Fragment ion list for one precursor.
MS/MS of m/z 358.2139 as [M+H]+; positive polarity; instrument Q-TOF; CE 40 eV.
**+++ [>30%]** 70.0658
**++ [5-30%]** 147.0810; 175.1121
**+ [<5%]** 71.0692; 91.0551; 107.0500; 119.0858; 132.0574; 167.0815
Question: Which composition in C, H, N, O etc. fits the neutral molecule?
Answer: C20H27N3O3
Question: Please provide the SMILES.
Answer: CCOc1ccc(C2CCCN2C(=O)NCc2cc(C(C)C)no2)cc1
